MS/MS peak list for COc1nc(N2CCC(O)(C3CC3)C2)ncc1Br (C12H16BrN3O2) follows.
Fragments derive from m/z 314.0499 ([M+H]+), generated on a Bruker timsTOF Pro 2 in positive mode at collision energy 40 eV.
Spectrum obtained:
77.0391 148
91.0550 161
93.0706 116
107.0610 132
147.9394 75
186.9505 999
203.9772 166
215.9771 802
227.9776 237
238.9820 128
253.9927 581
255.0007 368
265.9926 99
268.0086 98
280.0092 124
281.0157 88
296.0400 216
Collision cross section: 163.7
